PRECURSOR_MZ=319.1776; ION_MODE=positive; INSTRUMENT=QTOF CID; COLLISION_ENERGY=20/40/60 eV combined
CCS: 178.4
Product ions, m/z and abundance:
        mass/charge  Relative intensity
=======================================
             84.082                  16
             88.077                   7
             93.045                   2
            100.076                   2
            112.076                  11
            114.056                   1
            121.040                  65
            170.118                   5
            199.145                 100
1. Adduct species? [M+H]+
2. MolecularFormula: C16H22N4O3
3. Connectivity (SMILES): C1CN(C(=O)C2CCCN(C(=O)Nc3ccncc3)C2)CCO1
